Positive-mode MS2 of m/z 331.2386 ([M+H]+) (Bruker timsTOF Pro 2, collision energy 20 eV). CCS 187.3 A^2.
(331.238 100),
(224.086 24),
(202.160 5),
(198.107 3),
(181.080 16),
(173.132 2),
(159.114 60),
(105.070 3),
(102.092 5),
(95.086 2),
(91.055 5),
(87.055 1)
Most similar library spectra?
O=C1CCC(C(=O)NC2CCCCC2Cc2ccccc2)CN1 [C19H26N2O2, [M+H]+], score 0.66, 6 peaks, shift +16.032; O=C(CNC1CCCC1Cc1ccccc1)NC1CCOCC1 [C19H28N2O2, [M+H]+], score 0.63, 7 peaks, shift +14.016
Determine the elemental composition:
C20H30N2O2
Which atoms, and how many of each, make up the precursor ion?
C20H31N2O2+
Interpreted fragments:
202.160 C14H20N+, 159.114 C7H15N2O2+, 102.092 C5H12NO+, 91.055 C7H7+
Any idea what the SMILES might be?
c1ccccc1CC1CCCCC1NCC(=O)NC1CCOCC1
